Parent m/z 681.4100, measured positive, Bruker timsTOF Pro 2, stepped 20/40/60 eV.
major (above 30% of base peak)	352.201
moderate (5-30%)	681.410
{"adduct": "[2M+Na]+", "formula": "C19H27N3O2"}
